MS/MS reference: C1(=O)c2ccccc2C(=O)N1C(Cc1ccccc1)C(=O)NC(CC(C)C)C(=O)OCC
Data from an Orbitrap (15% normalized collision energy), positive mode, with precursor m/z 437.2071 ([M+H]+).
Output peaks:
250.0859 [1.00](C16H12NO2+)  363.1699 [0.91](C22H23N2O3+)  278.0809 [0.41](C17H12NO3+)  391.1650 [0.23](C23H23N2O4+)
437.2069 [0.13](C25H29N2O5+)  86.0961 [0.03](C5H12N+)
